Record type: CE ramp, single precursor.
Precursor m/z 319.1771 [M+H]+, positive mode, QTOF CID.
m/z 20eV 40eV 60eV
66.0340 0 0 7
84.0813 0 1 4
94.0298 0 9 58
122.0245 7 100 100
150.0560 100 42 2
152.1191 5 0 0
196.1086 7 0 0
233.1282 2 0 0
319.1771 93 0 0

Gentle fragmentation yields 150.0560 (C8H8NO2+) as the main ion, while stronger fragmentation makes 122.0245 (C6H4NO2+) the main ion.
1. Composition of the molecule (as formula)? C16H22N4O3
2. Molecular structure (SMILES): CCOc1ccc(C(=O)N2CCCC(N3CCNC3=O)C2)cn1
